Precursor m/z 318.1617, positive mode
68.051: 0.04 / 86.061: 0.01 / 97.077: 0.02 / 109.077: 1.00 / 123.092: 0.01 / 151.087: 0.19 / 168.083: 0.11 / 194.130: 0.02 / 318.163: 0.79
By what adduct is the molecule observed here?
[M+H]+
Candidate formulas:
C17H20FN3O2 (+1.5 ppm), C11H26Cl2FN5 (-1.6 ppm), C12H21ClFN7 (+4.2 ppm), C12H23N5O3S (+7.1 ppm), C12H26F2NO4P (-7.3 ppm); 30 CHNOPSFCl formulas within 10 ppm
Proposed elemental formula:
C17H20FN3O2
Any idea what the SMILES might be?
Cc1n[nH]c(C)c1CCC(=O)N1CCOc2ccc(F)cc2C1
Instrument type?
Bruker timsTOF Pro 2
Collision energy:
stepped 20/40/60 eV
Collision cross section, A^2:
169.0
